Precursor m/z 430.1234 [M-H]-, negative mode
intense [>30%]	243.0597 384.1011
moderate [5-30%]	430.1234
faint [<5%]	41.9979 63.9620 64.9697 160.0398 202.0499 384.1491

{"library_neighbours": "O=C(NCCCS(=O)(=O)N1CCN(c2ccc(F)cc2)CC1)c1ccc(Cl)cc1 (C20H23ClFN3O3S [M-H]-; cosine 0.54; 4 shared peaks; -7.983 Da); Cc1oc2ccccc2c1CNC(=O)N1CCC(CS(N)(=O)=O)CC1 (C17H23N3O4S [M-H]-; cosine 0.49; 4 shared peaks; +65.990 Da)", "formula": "C21H22FN3O4S", "smiles": "O=C(NCCS(=O)(=O)N1CCN(c2ccccc2F)CC1)c1cc2ccccc2o1", "instrument": "Orbitrap ID-X", "collision_energy": "NCE 20"}
